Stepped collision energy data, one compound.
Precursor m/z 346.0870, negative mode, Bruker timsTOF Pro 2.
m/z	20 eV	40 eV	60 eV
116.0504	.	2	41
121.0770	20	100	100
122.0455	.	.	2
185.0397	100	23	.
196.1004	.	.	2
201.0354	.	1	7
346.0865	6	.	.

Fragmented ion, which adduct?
[M-H]-
Interpreted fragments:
121.0770 C7H9N2-, 116.0504 C8H6N-
Which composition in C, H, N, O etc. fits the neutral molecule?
C16H17N3O4S
Can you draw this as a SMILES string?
Cn1nc(C2CC2)cc1S(=O)(=O)N1c2ccccc2CC1C(=O)O
